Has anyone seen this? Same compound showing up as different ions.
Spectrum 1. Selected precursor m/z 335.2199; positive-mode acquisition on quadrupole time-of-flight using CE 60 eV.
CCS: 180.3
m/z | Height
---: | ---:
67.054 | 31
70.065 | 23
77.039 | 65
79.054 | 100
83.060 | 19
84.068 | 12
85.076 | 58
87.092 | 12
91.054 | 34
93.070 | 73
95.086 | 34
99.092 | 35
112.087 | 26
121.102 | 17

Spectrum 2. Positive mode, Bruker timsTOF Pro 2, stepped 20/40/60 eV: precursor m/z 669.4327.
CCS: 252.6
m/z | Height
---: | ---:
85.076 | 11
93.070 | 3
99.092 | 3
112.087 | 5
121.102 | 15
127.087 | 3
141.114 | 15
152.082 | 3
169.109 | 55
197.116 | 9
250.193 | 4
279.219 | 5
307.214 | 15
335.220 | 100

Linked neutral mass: 334.2126 from 335.2199 as [M+H]+, 334.2127 from 669.4327 as [2M+H]+
Question: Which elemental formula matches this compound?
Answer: C16H26N6O2
Question: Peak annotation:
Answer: from the [2M+H]+ precursor, 335.220 C16H27N6O2+; 197.116 C7H13N6O+; 121.102 C9H13+; 85.076 C4H9N2+
Question: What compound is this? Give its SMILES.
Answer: O=C(CCC1CCCCC1)N1CCN(C(=O)Cn2cnnn2)CC1
